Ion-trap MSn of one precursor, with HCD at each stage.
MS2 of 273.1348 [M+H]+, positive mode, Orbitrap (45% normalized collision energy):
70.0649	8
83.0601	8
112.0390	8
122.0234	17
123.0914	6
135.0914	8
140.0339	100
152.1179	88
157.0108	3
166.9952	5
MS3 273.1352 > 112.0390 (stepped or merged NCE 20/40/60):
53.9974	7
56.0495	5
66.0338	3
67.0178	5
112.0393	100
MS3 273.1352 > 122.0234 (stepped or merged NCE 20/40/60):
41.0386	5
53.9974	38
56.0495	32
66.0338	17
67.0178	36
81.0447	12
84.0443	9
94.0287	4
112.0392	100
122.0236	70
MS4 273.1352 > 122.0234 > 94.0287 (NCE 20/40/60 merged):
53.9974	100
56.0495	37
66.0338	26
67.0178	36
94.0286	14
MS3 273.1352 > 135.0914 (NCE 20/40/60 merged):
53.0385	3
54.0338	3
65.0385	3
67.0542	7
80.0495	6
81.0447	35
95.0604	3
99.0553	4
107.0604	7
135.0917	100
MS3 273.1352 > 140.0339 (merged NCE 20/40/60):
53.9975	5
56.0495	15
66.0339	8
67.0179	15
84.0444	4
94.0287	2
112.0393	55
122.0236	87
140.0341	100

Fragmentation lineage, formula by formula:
C14H17N4O2+ -(C8H13N3)-> C6H4NO2+ -(CO)-> C5H4NO+
C14H17N4O2+ -(C6H6N2O2)-> C8H11N2+
formula: C14H16N4O2
smiles: O=C(c1ccc[nH]c1=O)N1CCCC(c2ccn[nH]2)C1
name: 3-[3-(1H-pyrazol-5-yl)piperidine-1-carbonyl]pyridin-2-ol
